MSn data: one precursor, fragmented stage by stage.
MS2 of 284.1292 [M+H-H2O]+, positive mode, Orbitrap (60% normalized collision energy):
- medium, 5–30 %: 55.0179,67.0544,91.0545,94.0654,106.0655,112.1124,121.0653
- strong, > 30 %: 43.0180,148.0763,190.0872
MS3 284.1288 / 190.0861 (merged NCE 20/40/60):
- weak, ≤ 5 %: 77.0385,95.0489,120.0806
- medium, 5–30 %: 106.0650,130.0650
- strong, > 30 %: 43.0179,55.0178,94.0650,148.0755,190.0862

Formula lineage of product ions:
C17H18NO3+, minus C6H6O gives C11H12NO2+
1. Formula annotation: C17H19NO4
2. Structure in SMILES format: CC(=O)c1cccc(NC(=O)C2C3CCC(C3)C2C(=O)O)c1
